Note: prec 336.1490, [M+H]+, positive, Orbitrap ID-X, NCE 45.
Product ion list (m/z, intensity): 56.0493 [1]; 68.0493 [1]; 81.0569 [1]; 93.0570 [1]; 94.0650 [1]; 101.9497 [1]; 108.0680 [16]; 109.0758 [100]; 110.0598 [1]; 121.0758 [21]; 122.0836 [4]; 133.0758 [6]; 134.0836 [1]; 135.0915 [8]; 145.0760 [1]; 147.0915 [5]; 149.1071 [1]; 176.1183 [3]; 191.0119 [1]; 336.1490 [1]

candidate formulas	C15H21N5O2S (+0.4 ppm), C12H22FN5O3S (-3.0 ppm), C9H24Cl2FN7O (+4.1 ppm), C12H19F6N3O (-4.5 ppm); 25 CHNOPSFCl formulas within 5 ppm
formula	C15H21N5O2S
rdbe	8
groups	sulfonamide, pyridine, piperazine, pyrazole
smiles	Cc1ccnc(N2CCN(S(=O)(=O)c3c(C)cnn3C)CC2)c1
